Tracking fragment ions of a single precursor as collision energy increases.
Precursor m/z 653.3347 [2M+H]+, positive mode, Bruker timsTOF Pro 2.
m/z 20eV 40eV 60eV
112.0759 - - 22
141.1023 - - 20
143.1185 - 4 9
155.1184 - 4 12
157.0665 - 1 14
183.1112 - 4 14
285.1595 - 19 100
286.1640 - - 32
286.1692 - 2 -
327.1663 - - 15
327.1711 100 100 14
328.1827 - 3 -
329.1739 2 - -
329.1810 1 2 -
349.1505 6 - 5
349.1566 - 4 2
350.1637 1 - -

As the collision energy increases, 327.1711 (C19H23N2O3+) gives way to 285.1595 (C17H21N2O2+) as the dominant ion.
Annotate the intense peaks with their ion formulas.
327.1711 C19H23N2O3+, 285.1595 C17H21N2O2+, 183.1112 C9H15N2O2+, 157.0665 C11H9O+, 155.1184 C8H15N2O+, 141.1023 C7H13N2O+, 112.0759 C6H10NO+
Which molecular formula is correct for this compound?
C19H22N2O3
Report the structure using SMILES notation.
CC(=O)N1CCCN(C(=O)COc2ccc3ccccc3c2)CC1
